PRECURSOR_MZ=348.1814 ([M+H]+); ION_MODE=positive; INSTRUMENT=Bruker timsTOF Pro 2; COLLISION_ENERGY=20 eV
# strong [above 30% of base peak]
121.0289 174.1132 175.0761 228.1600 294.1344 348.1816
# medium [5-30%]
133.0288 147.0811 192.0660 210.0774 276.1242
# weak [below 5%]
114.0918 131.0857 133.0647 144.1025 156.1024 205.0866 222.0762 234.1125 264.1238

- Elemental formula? C19H25NO5
- SMILES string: O=C(O)CCN(C(=O)c1ccccc1OCC1CC1)C1CCOCC1
- Give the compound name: 3-{1-[2-(cyclopropylmethoxy)phenyl]-N-(oxan-4-yl)formamido}propanoic acid
